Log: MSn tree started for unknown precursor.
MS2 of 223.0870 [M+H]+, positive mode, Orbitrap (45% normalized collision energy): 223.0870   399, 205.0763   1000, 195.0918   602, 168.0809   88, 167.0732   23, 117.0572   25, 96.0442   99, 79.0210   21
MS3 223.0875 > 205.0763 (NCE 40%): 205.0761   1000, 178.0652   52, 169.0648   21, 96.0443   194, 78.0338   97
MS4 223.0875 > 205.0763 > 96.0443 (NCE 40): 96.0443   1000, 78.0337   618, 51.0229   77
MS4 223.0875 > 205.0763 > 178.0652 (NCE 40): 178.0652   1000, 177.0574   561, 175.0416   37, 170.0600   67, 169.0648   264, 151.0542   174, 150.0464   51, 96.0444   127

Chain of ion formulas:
C14H11N2O+ -(H2O)-> C14H9N2+ -(CHN)-> C13H8N+
formula	C14H10N2O
smiles	O=C1Nc2ccccc2C1=Cc1ccccn1
